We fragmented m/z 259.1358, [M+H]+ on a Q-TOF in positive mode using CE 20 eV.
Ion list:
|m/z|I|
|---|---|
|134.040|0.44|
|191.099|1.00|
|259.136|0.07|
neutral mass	258.1281
formula	C14H15FN4
fragments	191.099 C11H12FN2+, 134.040 C8H5FN+
name	3-fluoro-4-({[1-(1H-pyrazol-1-yl)propan-2-yl]amino}methyl)benzonitrile
smiles	CC(Cn1cccn1)NCc1ccc(C#N)cc1F
